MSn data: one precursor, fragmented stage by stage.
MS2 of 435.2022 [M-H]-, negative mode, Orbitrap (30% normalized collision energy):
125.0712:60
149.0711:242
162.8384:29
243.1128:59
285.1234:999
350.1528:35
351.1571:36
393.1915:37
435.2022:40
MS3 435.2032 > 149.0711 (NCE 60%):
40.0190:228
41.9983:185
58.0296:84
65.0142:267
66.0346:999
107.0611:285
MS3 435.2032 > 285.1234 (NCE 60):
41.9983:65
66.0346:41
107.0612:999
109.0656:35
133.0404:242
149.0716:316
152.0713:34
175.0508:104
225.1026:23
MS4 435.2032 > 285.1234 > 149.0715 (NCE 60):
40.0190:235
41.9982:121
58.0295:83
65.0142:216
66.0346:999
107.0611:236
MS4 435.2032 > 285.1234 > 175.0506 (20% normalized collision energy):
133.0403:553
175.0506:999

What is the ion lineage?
C24H27N4O4- -(C16H18N2O3)-> C8H9N2O-
C24H27N4O4- -(C8H10N2O)-> C16H17N2O3- -(C8H8O2)-> C8H9N2O-
C24H27N4O4- -(C8H10N2O)-> C16H17N2O3- -(C7H10O)-> C9H7N2O2-
Formula: C24H28N4O4
Smiles: CC(=O)Nc1cccc(NC(=O)C2CCC(C(=O)Nc3cccc(NC(C)=O)c3)CC2)c1
